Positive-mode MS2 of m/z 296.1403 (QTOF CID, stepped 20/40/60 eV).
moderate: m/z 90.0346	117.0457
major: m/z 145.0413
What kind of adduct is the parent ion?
[M+H]+
Exact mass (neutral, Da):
295.1321
Candidate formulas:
C10H17N9S (+0.9 ppm), C15H22NO3P (-2.4 ppm), C17H17N3O2 (+3.2 ppm), C12H18ClN7 (+6.1 ppm), C14H21N3O2S (-8.2 ppm); 22 CHNOPSFCl formulas within 10 ppm
Molecular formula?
C17H17N3O2
Which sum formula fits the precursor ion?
C17H18N3O2+
Q: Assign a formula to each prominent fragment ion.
145.0413 C8H5N2O+; 117.0457 C7H5N2+; 90.0346 C6H4N+
Output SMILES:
COCCc1ccccc1NC(=O)c1cnn2ccccc12
